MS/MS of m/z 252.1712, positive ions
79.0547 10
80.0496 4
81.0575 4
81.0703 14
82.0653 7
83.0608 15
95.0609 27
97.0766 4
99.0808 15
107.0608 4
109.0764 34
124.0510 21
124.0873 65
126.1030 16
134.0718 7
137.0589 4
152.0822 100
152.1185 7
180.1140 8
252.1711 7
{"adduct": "[M+H]+", "neutral_mass": "251.1634", "formula": "C13H21N3O2", "precursor_ion": "C13H22N3O2+", "groups": "amide; pyrazole", "smiles": "CCc1nn(C)cc1NC(=O)C1CCCOC1C", "instrument": "Bruker timsTOF Pro 2", "collision_energy": "40 eV", "ccs": "161.9"}
